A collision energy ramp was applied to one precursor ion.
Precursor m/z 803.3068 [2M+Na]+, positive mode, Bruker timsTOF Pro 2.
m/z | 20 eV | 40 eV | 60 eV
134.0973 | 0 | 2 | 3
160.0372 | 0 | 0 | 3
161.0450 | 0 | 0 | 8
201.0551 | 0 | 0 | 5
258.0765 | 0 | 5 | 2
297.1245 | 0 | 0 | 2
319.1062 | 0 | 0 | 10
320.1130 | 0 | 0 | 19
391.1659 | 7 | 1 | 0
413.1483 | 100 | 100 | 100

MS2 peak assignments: 413.1483 C23H22N2NaO4+. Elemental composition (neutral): C23H22N2O4. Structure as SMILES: c1(C(=O)NCC(=O)N2CCCc3ccccc32)occc1COc1ccccc1. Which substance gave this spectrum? N-[2-oxo-2-(1,2,3,4-tetrahydroquinolin-1-yl)ethyl]-3-(phenoxymethyl)furan-2-carboxamide.
